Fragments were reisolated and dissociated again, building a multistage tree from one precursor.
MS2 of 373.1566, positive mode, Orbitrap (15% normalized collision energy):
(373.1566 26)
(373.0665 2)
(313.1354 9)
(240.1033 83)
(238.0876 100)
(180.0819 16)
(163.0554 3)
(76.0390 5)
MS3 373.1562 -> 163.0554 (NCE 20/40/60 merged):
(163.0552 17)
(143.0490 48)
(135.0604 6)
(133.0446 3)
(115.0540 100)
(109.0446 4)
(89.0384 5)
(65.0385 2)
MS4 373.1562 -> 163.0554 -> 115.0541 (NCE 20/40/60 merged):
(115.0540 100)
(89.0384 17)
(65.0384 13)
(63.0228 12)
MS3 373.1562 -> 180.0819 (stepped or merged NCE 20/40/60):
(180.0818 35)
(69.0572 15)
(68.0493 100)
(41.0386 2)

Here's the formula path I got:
C20H22FN2O4+ -(C10H14N2O3)-> C10H8FO+ -(CHFO)-> C9H7+
C20H22FN2O4+ -(C10H11NO3)-> C10H11FNO+
1. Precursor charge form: [M+H]+
2. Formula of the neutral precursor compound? C20H21FN2O4
3. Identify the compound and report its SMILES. COC(=O)C1CC(Oc2ccccc2F)CN1C(=O)Nc1cccc(C)c1
